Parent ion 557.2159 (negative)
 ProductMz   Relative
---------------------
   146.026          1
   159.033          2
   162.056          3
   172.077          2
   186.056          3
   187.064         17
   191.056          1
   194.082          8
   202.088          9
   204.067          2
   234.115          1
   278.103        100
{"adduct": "[2M-H]-", "formula": "C14H17NO5", "precursor_ion": "C28H33N2O10-", "fragments": "278.103 C14H16NO5-; 202.088 C12H12NO2-; 194.082 C10H12NO3-; 187.064 C11H9NO2-; 186.056 C11H8NO2-", "smiles": "COc1ccc(C(=O)N(CC(=O)O)C2CC2)c(OC)c1", "instrument": "Bruker timsTOF Pro 2", "collision_energy": "20/40/60 eV combined", "ccs": "226.2"}
